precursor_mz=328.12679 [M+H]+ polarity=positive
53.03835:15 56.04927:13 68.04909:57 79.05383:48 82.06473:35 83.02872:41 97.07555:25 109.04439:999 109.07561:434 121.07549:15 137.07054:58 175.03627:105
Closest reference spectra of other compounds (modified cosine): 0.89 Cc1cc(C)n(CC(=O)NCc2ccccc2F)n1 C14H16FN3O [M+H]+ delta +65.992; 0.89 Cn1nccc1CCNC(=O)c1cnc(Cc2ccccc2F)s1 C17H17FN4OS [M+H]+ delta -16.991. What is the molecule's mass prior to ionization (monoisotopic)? 327.1195. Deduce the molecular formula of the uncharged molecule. C15H16F3N3O2. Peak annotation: 175.03627 C8H6F3O+, 137.07054 C7H9N2O+, 109.07561 C6H9N2+, 79.05383 C6H7+. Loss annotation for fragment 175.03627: C7H11N3O. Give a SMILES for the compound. Cc1cc(C)n(CC(=O)NCc2ccccc2OC(F)(F)F)n1. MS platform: Orbitrap ID-X. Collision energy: 60% (normalized).
